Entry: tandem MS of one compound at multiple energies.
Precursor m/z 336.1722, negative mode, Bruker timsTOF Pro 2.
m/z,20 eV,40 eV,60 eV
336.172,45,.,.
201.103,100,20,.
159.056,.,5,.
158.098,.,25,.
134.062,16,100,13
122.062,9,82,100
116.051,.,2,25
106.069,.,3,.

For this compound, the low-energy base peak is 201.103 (C12H13N2O-) and the high-energy base peak is 122.062 (C7H8NO-).
Question: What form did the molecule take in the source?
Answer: [M-H]-
Question: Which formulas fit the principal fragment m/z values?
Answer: 201.103 C12H13N2O-; 158.098 C11H12N-; 134.062 C8H8NO-; 122.062 C7H8NO-; 116.051 C8H6N-
Question: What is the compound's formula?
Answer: C20H23N3O2
Question: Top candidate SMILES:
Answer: CCCn1cc(C(=O)NCc2c(C)cc(C)[nH]c2=O)c2ccccc21
